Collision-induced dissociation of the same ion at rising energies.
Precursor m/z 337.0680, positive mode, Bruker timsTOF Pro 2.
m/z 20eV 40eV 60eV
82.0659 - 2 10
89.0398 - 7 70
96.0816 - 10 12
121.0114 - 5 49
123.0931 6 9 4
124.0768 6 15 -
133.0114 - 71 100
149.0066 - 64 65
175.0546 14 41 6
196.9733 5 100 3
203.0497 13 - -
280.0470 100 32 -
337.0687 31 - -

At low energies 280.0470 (C13H14NO2S2+) dominates the spectrum; 133.0114 (C8H5S+) does so at high energies.
Q: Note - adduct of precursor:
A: [M+H]+
Q: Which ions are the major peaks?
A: 280.0470 C13H14NO2S2+; 196.9733 C8H5O2S2+; 133.0114 C8H5S+; 124.0768 C7H10NO+; 96.0816 C6H10N+; 89.0398 C7H5+; 82.0659 C5H8N+
Q: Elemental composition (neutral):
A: C15H16N2O3S2
Q: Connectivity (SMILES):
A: O=C1NCCC12CCCN2S(=O)(=O)c1csc2ccccc12
